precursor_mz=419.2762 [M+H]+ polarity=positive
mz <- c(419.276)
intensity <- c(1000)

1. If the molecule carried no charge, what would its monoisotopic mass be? 418.2692
2. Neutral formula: C21H34N6O3
3. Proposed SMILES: CCNc1cc(N2CCCC(CCC(=O)N3CCN(C(=O)OCC)CC3)C2)ncn1
4. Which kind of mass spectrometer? Orbitrap ID-X
5. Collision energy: NCE 20
